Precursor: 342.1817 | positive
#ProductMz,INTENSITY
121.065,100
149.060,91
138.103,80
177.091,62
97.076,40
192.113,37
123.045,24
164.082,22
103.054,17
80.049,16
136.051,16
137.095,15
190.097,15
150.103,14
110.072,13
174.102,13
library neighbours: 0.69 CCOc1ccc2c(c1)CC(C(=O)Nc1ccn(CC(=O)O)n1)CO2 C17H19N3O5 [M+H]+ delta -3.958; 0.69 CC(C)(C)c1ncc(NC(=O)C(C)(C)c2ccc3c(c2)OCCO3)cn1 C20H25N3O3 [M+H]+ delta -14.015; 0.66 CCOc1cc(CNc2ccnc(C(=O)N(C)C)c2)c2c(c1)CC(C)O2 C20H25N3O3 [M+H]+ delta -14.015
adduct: [M+H]+
candidate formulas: C12H23N9OS (-0.6 ppm), C19H23N3O3 (+1.4 ppm), C17H25F2N3S (+2.0 ppm); 43 CHNOPSFCl formulas within 10 ppm
formula: C19H23N3O3
fragments: 149.060 C9H9O2+; 138.103 C7H12N3+; 121.065 C8H9O+
smiles: CCOc1ccc2c(c1)CC(C(=O)Nc1cn(C)nc1C1CC1)CO2
instrument: Bruker timsTOF Pro 2
collision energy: 40 eV
ccs: 185.9
